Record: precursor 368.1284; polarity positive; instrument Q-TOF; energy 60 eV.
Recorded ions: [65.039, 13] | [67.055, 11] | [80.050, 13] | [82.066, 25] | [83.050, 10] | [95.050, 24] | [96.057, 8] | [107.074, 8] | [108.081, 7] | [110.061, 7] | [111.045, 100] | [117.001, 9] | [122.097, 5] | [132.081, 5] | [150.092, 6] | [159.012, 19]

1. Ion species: [M+H]+
2. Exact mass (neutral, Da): 367.1202
3. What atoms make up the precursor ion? C16H22N3O5S+
4. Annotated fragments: 159.012 C6H7O3S+; 95.050 C6H7O+; 82.066 C5H8N+; 80.050 C5H6N+; 65.039 C5H5+
5. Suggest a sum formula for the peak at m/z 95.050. C6H7O+
6. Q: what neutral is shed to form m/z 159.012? C10H15N3O2
7. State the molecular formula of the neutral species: C16H21N3O5S
8. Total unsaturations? 8
9. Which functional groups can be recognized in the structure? sulfonamide, furan
10. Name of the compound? N-{[(2R,5S)-5-(3-cyclopropyl-1,2,4-oxadiazol-5-yl)oxolan-2-yl]methyl}-2,5-dimethylfuran-3-sulfonamide
11. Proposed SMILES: Cc1cc(S(=O)(=O)NCC2CCC(c3nc(C4CC4)no3)O2)c(C)o1
